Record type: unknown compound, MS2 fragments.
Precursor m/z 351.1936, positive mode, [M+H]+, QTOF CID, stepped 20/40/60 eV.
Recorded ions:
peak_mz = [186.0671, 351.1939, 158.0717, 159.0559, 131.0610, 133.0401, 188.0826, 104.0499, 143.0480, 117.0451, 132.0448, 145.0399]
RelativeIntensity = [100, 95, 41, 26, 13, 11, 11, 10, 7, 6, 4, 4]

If [M+H]+ is correct, the neutral compound is 351.1936 - 1.0073 = 350.1863 Da.
Candidate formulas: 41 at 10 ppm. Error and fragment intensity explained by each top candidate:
C16H23FN6O2 -0.9 ppm, 100%
C19H22N6O +2.3 ppm, 100%
C17H27N4O2P -2.4 ppm, 100%
C16H26N6OS -7.3 ppm, 100%
Result: C19H22N6O (+2.3 ppm, RDBE 12). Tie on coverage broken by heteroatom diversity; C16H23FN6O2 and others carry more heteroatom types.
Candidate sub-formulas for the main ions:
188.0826 C10H10N3O+, loss of C9H13N3
186.0671 C10H8N3O+, loss of C9H15N3
159.0559 C9H7N2O+, loss of C10H16N4
158.0717 C9H8N3+, loss of C10H15N3O
133.0401 C7H5N2O+, loss of C12H18N4
132.0448 C8H6NO+, loss of C11H17N5
131.0610 C8H7N2+, loss of C11H16N4O
117.0451 C7H5N2+, loss of C12H18N4O
104.0499 C7H6N+, loss of C12H17N5O
Possible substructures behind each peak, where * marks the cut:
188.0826 *C(=O)c1cccnc1-c1cnn(C)c1
186.0671 *C(=O)c1cccnc1-c1cnn(C)c1
158.0717 *c1cccnc1-c1cnn(C)c1
It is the C19H22N6O compound drawn as Cn1cc(-c2ncccc2C(=O)N2CCC(c3ccnn3C)CC2)cn1.
